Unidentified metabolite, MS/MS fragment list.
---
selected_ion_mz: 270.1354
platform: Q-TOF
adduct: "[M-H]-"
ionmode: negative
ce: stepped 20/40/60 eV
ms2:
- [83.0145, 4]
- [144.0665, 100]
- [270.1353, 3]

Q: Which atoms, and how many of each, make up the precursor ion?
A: C13H20NO5-
Q: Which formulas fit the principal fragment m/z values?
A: 144.0665 C6H10NO3-, 83.0145 C4H3O2-
Q: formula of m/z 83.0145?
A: C4H3O2-
Q: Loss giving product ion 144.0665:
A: C7H10O2
Q: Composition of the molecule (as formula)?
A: C13H21NO5
Q: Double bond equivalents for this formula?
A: 4
Q: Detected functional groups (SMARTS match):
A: carboxylic acid, amide, methoxy, morpholine
Q: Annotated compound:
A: 2-{4-[2-(1-methoxycyclobutyl)acetyl]morpholin-3-yl}acetic acid
Q: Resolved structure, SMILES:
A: COC1(CC(=O)N2CCOCC2CC(=O)O)CCC1
